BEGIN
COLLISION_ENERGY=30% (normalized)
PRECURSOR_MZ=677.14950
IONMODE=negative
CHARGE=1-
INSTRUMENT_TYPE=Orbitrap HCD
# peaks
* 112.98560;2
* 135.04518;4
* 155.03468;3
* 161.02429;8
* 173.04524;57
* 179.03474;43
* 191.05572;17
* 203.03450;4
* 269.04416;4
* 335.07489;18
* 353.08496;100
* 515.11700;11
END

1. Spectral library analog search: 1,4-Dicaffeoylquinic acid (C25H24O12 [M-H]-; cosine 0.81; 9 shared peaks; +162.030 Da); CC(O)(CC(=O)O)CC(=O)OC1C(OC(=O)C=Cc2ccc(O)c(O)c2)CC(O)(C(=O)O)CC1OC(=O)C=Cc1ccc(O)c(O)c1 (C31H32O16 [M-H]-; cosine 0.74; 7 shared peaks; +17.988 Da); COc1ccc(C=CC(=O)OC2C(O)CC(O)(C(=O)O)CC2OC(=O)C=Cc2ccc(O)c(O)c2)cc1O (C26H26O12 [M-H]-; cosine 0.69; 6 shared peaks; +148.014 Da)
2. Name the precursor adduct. [M-H]-
3. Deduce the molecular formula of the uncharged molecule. C34H30O15
4. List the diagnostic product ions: 191.05572 = quinate, 179.03474 = caffeate
5. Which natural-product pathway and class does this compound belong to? Shikimates and Phenylpropanoids; Phenylpropanoids (C6-C3); Cinnamic acids and derivatives
6. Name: 3,4,5-tricaffeoylquinic acid
7. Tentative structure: C(=CC(=O)OC1C(OC(=O)C=Cc2ccc(O)c(O)c2)CC(O)(C(=O)O)CC1OC(=O)C=Cc1ccc(O)c(O)c1)c1ccc(O)c(O)c1
